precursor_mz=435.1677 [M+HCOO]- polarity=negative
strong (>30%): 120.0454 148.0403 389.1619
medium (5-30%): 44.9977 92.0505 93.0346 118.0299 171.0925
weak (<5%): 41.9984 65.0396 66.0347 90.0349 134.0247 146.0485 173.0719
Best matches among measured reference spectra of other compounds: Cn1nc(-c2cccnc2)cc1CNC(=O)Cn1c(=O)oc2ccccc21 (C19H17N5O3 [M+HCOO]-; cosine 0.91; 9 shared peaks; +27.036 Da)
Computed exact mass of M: 390.1692
Formula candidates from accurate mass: C21H30Cl2F2 (+0.6 ppm), C22H22N4O3 (+0.8 ppm), C16H29F3O5S (+1.8 ppm), C14H26N6O5S (+2.5 ppm), C15H19FN10O2 (+4.7 ppm); 53 CHNOPSFCl formulas within 5 ppm
Empirical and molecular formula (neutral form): C22H22N4O3
What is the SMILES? Cc1nn(CCNC(=O)Cn2c(=O)oc3ccccc32)c(C)c1-c1ccccc1
Which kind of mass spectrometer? Orbitrap ID-X, MSn scans merged into one pseudo-MS2
Collision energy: merged NCE 15/20/40/60
